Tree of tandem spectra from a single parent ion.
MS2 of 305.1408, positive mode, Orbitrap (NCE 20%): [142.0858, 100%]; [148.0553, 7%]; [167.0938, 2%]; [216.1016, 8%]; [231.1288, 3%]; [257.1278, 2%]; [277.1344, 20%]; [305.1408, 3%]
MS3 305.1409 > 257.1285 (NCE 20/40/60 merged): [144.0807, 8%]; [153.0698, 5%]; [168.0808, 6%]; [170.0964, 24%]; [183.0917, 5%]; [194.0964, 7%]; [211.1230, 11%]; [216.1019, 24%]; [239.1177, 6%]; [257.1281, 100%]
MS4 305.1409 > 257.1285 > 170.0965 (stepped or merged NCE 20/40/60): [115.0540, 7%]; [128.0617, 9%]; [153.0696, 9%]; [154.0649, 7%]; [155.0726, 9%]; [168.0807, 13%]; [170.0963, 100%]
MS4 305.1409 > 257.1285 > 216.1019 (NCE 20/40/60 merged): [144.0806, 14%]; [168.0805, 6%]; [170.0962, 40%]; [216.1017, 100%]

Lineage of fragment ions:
C15H18FN4O2+ -(FHN2)-> C15H17N2O2+ -(C2H3N)-> C13H14NO2+
Q: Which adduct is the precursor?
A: [M+H]+
Q: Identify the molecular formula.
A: C15H17FN4O2
Q: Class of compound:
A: Azoles / Triazoles
Q: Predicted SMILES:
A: OC(=O)C1CCN(Cc2cnnn2-c2ccccc2F)CC1
